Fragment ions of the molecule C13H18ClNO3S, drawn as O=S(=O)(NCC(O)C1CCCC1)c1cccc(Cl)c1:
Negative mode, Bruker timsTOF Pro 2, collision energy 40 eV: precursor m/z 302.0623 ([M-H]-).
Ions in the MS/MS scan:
big peaks [over 30%]: [174.9627 189.9736]
mid-size peaks [5 to 30%]: [111.0011 126.0120 126.9953]
